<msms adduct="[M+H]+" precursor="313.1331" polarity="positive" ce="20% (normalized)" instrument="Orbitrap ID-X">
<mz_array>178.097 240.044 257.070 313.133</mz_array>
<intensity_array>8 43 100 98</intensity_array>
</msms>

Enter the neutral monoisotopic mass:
312.1256
Elemental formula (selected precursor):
C13H21N4O3S+
Which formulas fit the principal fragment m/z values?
257.070 C9H13N4O3S+; 240.044 C9H10N3O3S+; 178.097 C9H12N3O+
Can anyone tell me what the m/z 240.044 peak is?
C9H10N3O3S+
Loss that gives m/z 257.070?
C4H8
What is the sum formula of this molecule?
C13H20N4O3S
Determine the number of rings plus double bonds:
6
Contained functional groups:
sulfonamide
Assigned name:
N-(BUTAN-2-YL)-2,5-DIMETHYL-4-(5-METHYL-1,3,4-OXADIAZOL-2-YL)-1H-PYRROLE-3-SULFONAMIDE
Molecular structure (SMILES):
CCC(C)NS(=O)(=O)c1c(C)[nH]c(C)c1-c1nnc(C)o1
